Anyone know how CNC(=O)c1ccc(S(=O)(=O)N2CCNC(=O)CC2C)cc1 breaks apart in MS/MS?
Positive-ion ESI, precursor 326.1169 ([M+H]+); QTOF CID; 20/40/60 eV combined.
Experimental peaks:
strong (>30%): 258.092 [C10H16N3O3S+] 284.107 [C12H18N3O3S+] 295.076 [C13H15N2O4S+] 326.117 [C14H20N3O4S+]
medium (5-30%): 103.019 [C7H3O+] 105.034 [C7H5O+] 106.066 [C7H8N+] 112.077 [C6H10NO+] 134.061 [C8H8NO+] 198.023 [C8H8NO3S+] 241.065 [C10H13N2O3S+] 308.107 [C14H18N3O3S+]
weak (<5%): 69.035 [C4H5O+] 75.024 [C6H3+] 77.040 [C6H5+] 86.061 [C4H8NO+] 184.043 [C8H10NO2S+] 231.113
